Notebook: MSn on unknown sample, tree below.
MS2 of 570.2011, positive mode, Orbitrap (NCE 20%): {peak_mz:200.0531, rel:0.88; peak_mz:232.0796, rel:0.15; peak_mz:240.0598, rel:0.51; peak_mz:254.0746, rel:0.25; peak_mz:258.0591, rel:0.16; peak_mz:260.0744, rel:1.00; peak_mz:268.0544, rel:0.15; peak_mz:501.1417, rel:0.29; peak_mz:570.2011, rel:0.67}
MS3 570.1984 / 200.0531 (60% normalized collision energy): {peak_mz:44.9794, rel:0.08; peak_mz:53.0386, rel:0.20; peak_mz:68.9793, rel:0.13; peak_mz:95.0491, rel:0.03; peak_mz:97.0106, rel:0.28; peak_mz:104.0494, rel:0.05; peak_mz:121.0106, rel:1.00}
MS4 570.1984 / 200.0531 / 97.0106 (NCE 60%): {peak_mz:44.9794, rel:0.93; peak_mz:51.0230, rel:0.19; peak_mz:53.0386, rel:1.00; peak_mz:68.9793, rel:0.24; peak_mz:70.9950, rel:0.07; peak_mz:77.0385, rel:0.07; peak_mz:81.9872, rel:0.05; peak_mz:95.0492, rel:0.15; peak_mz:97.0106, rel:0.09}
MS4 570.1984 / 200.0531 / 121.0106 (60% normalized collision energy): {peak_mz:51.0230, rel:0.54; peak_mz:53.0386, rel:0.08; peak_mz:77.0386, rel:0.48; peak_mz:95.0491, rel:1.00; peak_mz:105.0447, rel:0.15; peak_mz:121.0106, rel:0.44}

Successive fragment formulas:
C31H32N5O2S2+, minus C19H22N4O2S gives C12H10NS+
Precursor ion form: [M+H]+. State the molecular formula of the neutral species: C31H31N5O2S2. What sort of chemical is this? Benzene and substituted derivatives / Anilides. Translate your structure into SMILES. COCCCc1sc(-c2ccccc2)nc1C(=O)Nc1ccccc1-c1nc2cc(CN3CCCC3)cnc2s1.
